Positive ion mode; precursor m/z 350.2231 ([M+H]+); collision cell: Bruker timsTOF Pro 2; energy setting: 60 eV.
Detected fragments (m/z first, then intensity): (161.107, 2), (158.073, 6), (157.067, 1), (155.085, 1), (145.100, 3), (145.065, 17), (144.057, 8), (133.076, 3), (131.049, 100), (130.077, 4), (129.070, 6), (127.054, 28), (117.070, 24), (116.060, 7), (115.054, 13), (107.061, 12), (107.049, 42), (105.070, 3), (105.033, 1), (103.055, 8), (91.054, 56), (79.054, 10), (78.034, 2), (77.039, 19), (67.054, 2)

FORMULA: C22H27N3O
RDBE: 11
SMILES: c1ccc(N2CCC(NC3CC4(CCC4)Oc4ccccc43)CC2)nc1
